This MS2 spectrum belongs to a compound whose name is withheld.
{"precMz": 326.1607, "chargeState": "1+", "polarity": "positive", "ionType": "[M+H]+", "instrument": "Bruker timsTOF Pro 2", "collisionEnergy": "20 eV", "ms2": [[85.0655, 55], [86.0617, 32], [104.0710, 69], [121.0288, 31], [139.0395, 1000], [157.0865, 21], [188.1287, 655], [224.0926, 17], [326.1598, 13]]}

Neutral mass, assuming [M+H]+: 326.1607 - 1.0073 = 325.1534 Da.
formula_candidates=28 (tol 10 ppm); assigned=C16H23NO6; error=+2.7 ppm; rdbe=6
Fragment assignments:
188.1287 C9H18NO3+, loss of C7H6O3
139.0395 C7H7O3+, loss of C9H17NO3
104.0710 C4H10NO2+, loss of C12H14O4
86.0617 C4H8NO+, loss of C12H16O5
85.0655 C5H9O+, loss of C11H15NO5
Substructures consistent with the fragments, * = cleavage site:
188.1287 *N(C)C(=O)CCOCC1CCCO1
139.0395 *Cc1cc(C(=O)O)c(C)o1
104.0710 *OCCC(=O)N(*)C
85.0655 *CC1CCCO1
The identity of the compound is Cc1oc(CN(C)C(=O)CCOCC2CCCO2)cc1C(=O)O, formula C16H23NO6.
